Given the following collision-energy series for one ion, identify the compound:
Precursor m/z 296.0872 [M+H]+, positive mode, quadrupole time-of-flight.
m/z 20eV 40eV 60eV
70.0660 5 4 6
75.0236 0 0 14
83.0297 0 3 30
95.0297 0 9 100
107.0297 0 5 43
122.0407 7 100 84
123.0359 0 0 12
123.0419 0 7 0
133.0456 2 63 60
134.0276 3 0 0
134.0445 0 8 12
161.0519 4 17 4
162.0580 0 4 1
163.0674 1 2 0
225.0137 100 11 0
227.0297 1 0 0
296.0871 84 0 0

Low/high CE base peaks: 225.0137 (C9H6FN2O2S+) / 95.0297 (C6H4F+).
Q: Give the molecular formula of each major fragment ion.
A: 225.0137 C9H6FN2O2S+, 161.0519 C9H6FN2+, 95.0297 C6H4F+
Q: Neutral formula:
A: C13H14FN3O2S
Q: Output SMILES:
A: n1(-c2ccccc2F)cc(S(=O)(=O)N2CCCC2)cn1
